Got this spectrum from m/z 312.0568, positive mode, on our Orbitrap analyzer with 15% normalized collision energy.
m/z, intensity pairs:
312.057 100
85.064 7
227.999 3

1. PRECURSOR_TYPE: [M+H]+
2. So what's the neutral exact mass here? 311.0495
3. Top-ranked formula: C13H14ClN3O2S
4. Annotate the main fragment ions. 227.999 C8H7ClN3OS+, 85.064 C5H9O+
5. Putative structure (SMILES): O=C(Nc1cnn(CC2CCCO2)c1)c1ccc(Cl)s1
